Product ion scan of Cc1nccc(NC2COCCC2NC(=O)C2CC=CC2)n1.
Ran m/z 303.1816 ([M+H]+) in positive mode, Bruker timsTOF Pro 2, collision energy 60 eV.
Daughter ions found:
strong (>30%): 110.0724 [C5H8N3+] 95.0613 [C5H7N2+] 136.0881 [C7H10N3+] 122.0722 [C6H8N3+] 109.0767 [C6H9N2+]
medium (5-30%): 67.0549 [C5H7+] 83.0496 [C5H7O+] 69.0454 93.0456 [C5H5N2+] 164.0831 [C8H10N3O+] 81.0451 [C4H5N2+] 94.0531 [C5H6N2+] 100.0765 [C5H10NO+] 162.1033 [C9H12N3+] 70.0659 [C4H8N+] 94.0659 [C6H8N+] 82.0650 [C5H8N+] 78.0343 [C5H4N+] 80.0497 [C5H6N+] 121.0755 [C7H9N2+]
Ion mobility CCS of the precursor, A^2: 176.1
